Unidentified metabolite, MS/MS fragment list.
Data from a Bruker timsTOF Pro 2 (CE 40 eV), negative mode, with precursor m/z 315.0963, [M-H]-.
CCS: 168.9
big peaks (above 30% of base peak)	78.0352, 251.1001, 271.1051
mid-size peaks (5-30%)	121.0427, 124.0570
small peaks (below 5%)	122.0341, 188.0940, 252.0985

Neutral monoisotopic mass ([M-H]-): 315.0963 + 1.0073 = 316.1036 Da
There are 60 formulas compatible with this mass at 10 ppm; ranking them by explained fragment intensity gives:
C14H15F3N2O3 +0.3 ppm, 100%
C9H13FN8O4 -2.5 ppm, 100%
C11H16F4N2O4 -3.3 ppm, 100%
C8H16F3N6O2P +3.6 ppm, 100%
Explained-intensity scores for C14H15F3N2O3 and C9H13FN8O4 are indistinguishable; the molecular formula is C14H15F3N2O3 (+0.3 ppm, RDBE 7).
How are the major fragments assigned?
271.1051 C13H14F3N2O-, loss of carbon dioxide (CO2)
251.1001 C13H13F2N2O-, loss of CHFO2
124.0570 C7H7FN-, loss of C7H7F2NO3
78.0352 C5H4N-, loss of C9H10F3NO3
Solution: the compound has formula C14H15F3N2O3 and SMILES FC(F)(F)C1CCCC(NC(=O)c2ccc(C(=O)O)nc2)C1.
No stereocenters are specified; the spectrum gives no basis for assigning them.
